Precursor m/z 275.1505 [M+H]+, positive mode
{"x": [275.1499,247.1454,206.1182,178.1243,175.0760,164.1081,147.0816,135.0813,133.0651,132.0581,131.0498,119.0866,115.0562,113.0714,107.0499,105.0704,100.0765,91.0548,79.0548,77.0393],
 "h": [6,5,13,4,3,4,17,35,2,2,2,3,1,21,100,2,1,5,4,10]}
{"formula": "C14H18N4O2", "smiles": "CC(Cc1ccc(O)cc1)N(C)C(=O)Cn1ccnn1", "name": "N-[1-(4-hydroxyphenyl)propan-2-yl]-N-methyl-2-(1H-1,2,3-triazol-1-yl)acetamide", "instrument": "Bruker timsTOF Pro 2", "collision_energy": "stepped 20/40/60 eV", "ccs": "161.3"}
